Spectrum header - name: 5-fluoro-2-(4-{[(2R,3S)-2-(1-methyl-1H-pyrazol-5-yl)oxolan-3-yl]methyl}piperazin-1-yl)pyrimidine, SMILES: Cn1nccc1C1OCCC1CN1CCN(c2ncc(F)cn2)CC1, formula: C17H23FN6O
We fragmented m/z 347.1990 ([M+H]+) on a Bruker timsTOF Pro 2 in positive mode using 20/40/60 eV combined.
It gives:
82.065	7 <C5H8N+>
97.020	5 <C4H2FN2+>
124.031	4 <C5H3FN3+>
138.047	5 <C6H5FN3+>
140.062	22 <C6H7FN3+>
152.062	6 <C7H7FN3+>
164.062	4 <C8H7FN3+>
165.059	4 <C7H6FN4+>
166.078	34 <C8H9FN3+>
180.081	23
195.105	100 <C9H12FN4+>
347.199	33 <C17H24FN6O+>
Collision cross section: 179.1
